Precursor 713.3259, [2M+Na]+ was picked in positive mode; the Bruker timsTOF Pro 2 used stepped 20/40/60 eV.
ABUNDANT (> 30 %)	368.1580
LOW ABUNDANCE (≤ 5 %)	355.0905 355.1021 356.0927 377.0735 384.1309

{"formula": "C18H23N3O4", "smiles": "COc1ccc(N2CC(C(=O)N(C)C3CCN(C)C3=O)CC2=O)cc1"}
